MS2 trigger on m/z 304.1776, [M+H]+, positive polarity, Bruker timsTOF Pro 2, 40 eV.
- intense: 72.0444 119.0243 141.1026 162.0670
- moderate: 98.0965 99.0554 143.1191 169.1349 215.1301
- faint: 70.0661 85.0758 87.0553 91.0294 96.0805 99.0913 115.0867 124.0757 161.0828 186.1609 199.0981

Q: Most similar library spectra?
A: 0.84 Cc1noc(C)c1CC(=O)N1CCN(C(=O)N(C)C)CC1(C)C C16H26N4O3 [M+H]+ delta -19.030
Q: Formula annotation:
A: C15H21N5O2
Q: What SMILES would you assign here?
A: CN(C)C(=O)N1CCN(C(=O)c2cc(C#N)c[nH]2)C(C)(C)C1
